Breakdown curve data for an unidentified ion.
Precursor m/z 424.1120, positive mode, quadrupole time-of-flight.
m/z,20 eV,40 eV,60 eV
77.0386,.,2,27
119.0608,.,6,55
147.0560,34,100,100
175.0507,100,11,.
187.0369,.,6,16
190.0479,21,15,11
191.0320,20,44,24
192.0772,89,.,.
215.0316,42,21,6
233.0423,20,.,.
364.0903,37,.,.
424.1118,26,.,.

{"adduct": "[M+H]+", "fragments": "364.0903 C17H13F3N3O3+; 233.0423 C10H8F3O3+; 215.0316 C10H6F3O2+; 192.0772 C9H10N3O2+; 190.0479 C8H7F3NO+; 187.0369 C9H6F3O+; 175.0507 C9H7N2O2+; 119.0608 C7H7N2+", "formula": "C19H16F3N3O5", "smiles": "O=C(O)CC(NC(=O)Cn1c(=O)[nH]c2ccccc21)c1ccc(OC(F)(F)F)cc1", "name": "3-[2-(2-oxo-2,3-dihydro-1H-1,3-benzodiazol-1-yl)acetamido]-3-[4-(trifluoromethoxy)phenyl]propanoic acid"}
